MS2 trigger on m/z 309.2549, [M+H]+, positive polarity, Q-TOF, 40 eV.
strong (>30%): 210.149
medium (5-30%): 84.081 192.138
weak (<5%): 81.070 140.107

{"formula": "C18H32N2O2", "smiles": "O=C(C1CCC(O)CC1)N1CCCC1CN1CCCCCC1", "name": "4-{2-[(azepan-1-yl)methyl]pyrrolidine-1-carbonyl}cyclohexan-1-ol"}
